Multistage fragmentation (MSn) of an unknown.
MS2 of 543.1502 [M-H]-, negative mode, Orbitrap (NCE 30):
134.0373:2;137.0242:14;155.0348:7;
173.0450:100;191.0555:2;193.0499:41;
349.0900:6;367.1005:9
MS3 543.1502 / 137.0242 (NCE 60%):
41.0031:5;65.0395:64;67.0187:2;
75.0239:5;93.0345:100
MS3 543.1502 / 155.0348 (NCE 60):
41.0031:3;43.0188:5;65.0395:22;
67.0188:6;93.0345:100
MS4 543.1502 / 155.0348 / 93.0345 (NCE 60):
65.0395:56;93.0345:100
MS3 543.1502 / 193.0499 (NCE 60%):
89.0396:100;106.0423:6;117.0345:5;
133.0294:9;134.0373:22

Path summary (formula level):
C27H27O12-, minus C20H22O9 gives C7H5O3-
C27H27O12-, minus C20H20O8 gives C7H7O4-, minus CH2O3 gives C6H5O-
C27H27O12-, minus C17H18O8 gives C10H9O4-
Q: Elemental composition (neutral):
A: C27H28O12
Q: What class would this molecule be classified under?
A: Organic oxygen compounds > Organooxygen compounds > Alcohols and polyols
Q: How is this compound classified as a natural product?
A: Shikimates and Phenylpropanoids > Phenylpropanoids (C6-C3)
Q: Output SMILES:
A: c1(O)ccc(C=CC(=O)OC2C(O)CC(O)(C(=O)O)CC2OC(=O)C=Cc2ccc(O)c(OC)c2)cc1OC
Q: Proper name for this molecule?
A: 4,5-Diferuloylquinic acid
